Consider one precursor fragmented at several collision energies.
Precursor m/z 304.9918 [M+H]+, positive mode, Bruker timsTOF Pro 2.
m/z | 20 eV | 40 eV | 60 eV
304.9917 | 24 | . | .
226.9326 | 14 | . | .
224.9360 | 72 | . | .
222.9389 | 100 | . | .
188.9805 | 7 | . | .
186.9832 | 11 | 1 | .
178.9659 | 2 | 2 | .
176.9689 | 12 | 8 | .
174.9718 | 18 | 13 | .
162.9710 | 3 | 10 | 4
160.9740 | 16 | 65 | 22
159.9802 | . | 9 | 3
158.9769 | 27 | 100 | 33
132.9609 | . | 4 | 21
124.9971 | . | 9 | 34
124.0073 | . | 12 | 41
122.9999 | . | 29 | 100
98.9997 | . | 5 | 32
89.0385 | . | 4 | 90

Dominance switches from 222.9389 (C7H5Cl2O2S+) to 122.9999 (C7H4Cl+) across the collision energy range.
{"formula": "C11H10Cl2N2O2S", "smiles": "Cc1ccn(S(=O)(=O)c2ccc(Cl)c(C)c2Cl)n1"}
